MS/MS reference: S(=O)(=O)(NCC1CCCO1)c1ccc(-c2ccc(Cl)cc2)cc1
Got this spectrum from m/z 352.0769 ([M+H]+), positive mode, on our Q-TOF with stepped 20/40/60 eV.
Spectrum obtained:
tall (30-100%) at m/z 152.0628.
medium (5-30%) at m/z 84.0809 / 250.9934 / 187.0315 / 85.0649 / 268.0198 / 352.0772 / 215.0376 / 203.0264.
short (0-5%) at m/z 67.0545.
CCS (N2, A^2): 184.3
